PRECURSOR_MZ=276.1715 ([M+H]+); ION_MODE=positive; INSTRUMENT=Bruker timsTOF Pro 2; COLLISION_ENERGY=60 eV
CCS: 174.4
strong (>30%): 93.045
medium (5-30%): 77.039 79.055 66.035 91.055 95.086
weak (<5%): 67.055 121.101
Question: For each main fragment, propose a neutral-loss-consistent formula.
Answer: 93.045 C5H5N2+; 79.055 C6H7+; 77.039 C6H5+
Question: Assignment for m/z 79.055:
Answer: C6H7+
Question: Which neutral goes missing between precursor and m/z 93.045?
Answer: C10H17NO2
Question: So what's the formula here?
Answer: C15H21N3O2
Question: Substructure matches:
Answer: amide; pyridine
Question: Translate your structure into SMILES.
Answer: NC(=O)c1cccc(NC(=O)CCC2CCCCC2)n1
